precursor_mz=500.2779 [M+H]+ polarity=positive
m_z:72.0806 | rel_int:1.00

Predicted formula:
C28H33N7O2
Identify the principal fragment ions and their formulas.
72.0806 C4H10N+
Structural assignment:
C=CC(=O)Nc1cc(Nc2nccc(-c3cn(C)c4ccccc34)n2)c(OC)cc1N(C)CCN(C)C
What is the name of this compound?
osimertinib
Which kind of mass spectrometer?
Orbitrap ID-X
Which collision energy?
30% (normalized)
